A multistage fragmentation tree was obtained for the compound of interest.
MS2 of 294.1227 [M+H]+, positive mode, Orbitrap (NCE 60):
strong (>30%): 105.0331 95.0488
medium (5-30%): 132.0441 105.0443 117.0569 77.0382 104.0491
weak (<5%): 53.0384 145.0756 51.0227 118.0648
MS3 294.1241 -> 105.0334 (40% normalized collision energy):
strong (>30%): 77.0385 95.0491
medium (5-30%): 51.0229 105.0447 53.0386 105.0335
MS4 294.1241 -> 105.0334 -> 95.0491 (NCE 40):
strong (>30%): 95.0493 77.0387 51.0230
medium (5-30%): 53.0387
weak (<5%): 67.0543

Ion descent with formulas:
C17H16N3O2+ -(C10H11N3O)-> C7H5O+
Determine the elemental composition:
C17H15N3O2
SMILES:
Cc1noc(C(NC(=O)c2ccccc2)c2ccccc2)n1
